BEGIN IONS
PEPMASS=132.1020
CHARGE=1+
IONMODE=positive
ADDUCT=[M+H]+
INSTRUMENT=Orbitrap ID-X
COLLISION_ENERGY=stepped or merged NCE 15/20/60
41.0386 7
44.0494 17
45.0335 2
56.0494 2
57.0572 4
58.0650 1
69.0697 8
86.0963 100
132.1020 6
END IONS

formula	C6H13NO2
fragments	86.0963 C5H12N+; 69.0697 C5H9+; 57.0572 C3H7N+; 44.0494 C2H6N+; 41.0386 C3H5+
diagnostic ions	86.0963 = leucine/isoleucine immonium
class	Organic acids and derivatives > Carboxylic acids and derivatives > Amino acids, peptides, and analogues
np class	Amino acids and Peptides; Small peptides; Aminoacids
groups	carboxylic acid; primary amine
smiles	CCC(C)C(N)C(=O)O
